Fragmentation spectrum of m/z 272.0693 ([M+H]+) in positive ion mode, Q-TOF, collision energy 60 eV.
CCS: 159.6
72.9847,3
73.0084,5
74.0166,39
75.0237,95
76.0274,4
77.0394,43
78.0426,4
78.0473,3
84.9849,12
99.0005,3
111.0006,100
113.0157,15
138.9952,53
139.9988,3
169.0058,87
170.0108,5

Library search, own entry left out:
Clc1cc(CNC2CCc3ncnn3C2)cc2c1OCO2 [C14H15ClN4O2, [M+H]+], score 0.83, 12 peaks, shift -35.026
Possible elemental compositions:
C12H14ClNO4 (+3.3 ppm), C14H5N7 (+5.1 ppm), C10H11ClFN5O (-5.9 ppm); 34 CHNOPSFCl formulas within 10 ppm
Provide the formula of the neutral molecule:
C12H14ClNO4
Q: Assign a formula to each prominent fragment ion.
169.0058 C8H6ClO2+; 138.9952 C7H4ClO+; 113.0157 C6H6Cl+; 111.0006 C6H4Cl+; 77.0394 C6H5+; 75.0237 C6H3+; 74.0166 C6H2+; 73.0084 C6H+
What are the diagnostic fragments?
77.0394 = phenyl
Groups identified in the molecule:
carboxylic acid; tertiary amine; benzene ring; aryl chloride
Structure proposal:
CN(CCC(=O)O)Cc1cc(Cl)c2c(c1)OCO2
